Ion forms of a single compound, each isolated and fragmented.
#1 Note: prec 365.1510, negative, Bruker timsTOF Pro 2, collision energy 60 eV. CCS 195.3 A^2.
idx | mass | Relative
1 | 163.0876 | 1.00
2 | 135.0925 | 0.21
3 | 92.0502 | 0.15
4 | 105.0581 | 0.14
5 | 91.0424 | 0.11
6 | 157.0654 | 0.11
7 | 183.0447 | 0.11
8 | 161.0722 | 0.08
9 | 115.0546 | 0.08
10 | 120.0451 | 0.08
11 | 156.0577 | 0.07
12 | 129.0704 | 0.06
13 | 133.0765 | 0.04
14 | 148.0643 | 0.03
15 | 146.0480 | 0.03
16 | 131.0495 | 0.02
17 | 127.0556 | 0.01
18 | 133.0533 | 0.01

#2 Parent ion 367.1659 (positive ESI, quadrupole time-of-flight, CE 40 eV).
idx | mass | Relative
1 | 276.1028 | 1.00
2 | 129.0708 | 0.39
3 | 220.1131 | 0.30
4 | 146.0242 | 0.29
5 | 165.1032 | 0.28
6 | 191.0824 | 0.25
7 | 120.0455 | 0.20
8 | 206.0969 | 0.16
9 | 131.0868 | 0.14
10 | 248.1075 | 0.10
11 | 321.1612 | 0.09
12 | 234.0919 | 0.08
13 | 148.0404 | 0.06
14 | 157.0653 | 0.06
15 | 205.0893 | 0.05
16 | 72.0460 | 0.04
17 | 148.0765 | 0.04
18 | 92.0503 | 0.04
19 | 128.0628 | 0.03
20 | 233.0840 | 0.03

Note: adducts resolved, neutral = 366.1583 from 365.1510 as [M-H]-; 366.1586 from 367.1659 as [M+H]+.
- Write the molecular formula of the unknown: C21H22N2O4
- Which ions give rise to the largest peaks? from the [M+H]+ precursor, 276.1028 C18H14NO2+, 220.1131 C16H14N+, 165.1032 C9H13N2O+, 146.0242 C8H4NO2+, 129.0708 C10H9+
- Any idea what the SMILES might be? CN(C)C(=O)c1cccc(NC(=O)CC2(C(=O)O)Cc3ccccc3C2)c1
